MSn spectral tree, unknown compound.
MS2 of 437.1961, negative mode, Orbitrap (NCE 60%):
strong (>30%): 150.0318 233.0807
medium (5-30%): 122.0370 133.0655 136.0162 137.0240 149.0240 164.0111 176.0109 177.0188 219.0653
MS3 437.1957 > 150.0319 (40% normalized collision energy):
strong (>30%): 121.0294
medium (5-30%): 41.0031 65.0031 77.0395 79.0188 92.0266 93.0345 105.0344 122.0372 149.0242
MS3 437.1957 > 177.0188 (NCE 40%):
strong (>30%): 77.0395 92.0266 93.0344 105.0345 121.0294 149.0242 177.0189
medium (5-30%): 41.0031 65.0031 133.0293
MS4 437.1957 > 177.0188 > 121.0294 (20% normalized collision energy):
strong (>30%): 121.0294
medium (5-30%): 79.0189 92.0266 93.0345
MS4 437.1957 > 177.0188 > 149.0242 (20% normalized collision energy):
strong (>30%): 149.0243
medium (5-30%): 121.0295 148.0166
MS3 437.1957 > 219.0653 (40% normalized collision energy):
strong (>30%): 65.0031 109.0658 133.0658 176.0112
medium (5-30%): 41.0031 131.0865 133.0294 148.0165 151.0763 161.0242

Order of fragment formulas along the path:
C26H29O6- -(C18H23O3)-> C8H6O3-
C26H29O6- -(C17H24O2)-> C9H5O4- -(C2O2)-> C7H5O2-
C26H29O6- -(C17H24O2)-> C9H5O4- -(CO)-> C8H5O3-
C26H29O6- -(C14H18O2)-> C12H11O4-
1. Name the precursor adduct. [M-H]-
2. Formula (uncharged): C26H30O6
3. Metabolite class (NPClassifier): Shikimates and Phenylpropanoids / Isoflavonoids
4. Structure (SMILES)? C=CC(C)(C)c1cc(C2COc3cc(O)c(CC=C(C)C)c(O)c3C2=O)c(OC)cc1O
5. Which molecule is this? Tomentosanol A
